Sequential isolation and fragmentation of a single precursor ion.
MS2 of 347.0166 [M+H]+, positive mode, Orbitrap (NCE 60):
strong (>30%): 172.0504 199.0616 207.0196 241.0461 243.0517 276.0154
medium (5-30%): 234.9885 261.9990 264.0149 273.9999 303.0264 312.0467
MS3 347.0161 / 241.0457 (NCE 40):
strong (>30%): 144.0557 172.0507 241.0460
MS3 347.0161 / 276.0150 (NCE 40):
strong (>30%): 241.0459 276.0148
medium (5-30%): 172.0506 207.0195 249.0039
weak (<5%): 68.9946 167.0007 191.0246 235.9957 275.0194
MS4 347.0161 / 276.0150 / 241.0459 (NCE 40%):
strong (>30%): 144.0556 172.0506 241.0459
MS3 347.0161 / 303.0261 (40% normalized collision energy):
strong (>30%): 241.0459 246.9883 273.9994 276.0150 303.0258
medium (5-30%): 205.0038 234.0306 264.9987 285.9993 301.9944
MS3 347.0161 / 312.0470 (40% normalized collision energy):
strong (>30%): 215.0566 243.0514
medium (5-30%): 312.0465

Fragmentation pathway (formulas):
C12H7ClF3N4O3+, minus CO2 gives C11H7ClF3N4O+
C12H7ClF3N4O3+, minus Cl gives C12H7F3N4O3+
FORMULA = C12H6ClF3N4O3
SMILES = O=C(O)c1cnn(-c2nc3cc(OC(F)(F)F)c(Cl)cc3[nH]2)c1
